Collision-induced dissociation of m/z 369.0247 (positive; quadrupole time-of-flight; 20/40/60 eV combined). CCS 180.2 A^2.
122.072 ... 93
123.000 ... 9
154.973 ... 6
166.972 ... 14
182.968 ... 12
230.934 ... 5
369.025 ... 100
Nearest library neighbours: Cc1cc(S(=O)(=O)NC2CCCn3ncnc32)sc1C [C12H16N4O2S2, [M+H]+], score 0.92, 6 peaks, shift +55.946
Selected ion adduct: [M+H]+
Formulas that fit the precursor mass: C14H13ClN4O2S2 (+1.6 ppm), C12H9F5N4S2 (-4.0 ppm), C7H16Cl2FN6O2PS (+5.5 ppm), C10H10ClF5N2O5 (-6.6 ppm), C20H10F2OS2 (+9.0 ppm); 187 CHNOPSFCl formulas within 10 ppm
Based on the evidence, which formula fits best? C14H13ClN4O2S2
Structure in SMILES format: O=S(=O)(NC1CCCn2ncnc21)c1csc2ccc(Cl)cc12
Identify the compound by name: 5-chloro-N-{5H,6H,7H,8H-[1,2,4]triazolo[1,5-a]pyridin-8-yl}-1-benzothiophene-3-sulfonamide
